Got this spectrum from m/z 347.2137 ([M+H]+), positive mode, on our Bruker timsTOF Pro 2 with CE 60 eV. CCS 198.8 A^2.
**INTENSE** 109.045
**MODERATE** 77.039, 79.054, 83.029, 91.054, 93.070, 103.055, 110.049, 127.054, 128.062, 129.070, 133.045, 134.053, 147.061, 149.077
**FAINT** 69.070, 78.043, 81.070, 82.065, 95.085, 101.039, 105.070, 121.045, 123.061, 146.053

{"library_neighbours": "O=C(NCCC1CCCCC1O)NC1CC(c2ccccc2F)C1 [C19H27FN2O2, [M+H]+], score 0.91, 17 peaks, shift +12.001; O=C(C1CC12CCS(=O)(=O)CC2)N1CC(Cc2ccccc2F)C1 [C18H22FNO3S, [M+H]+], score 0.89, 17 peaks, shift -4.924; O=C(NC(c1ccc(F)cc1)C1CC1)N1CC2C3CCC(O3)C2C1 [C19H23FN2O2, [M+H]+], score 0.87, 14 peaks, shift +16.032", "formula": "C20H27FN2O2", "diagnostic_ions": "109.045 = fluorobenzyl; 91.054 = benzyl/tropylium; 77.039 = phenyl", "smiles": "C(=O)(NC1CC(c2cccc(F)c2)C1)NC1CC2(COC(C)(C)C2)C1", "name": "3-{7,7-dimethyl-6-oxaspiro[3.4]octan-2-yl}-1-[(1r,3r)-3-(3-fluorophenyl)cyclobutyl]urea"}
